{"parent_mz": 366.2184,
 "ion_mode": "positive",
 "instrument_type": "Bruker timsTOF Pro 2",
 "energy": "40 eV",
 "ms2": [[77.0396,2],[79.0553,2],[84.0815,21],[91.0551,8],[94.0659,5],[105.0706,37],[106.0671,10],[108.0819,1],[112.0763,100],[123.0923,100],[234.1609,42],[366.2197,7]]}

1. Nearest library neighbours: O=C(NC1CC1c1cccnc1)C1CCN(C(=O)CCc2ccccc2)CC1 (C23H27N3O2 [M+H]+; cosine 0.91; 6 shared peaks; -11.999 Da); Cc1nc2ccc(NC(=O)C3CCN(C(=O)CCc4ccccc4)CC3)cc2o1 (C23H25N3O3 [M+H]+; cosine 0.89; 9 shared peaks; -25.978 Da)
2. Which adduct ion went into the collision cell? [M+H]+
3. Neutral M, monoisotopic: 365.2103
4. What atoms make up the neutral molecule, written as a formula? C22H27N3O2
5. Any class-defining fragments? 91.0551 = benzyl/tropylium, 84.0815 = tetrahydropyridinium (piperidine type)
6. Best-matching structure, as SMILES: Cc1cncc(CNC(=O)C2CCN(C(=O)CCc3ccccc3)CC2)c1
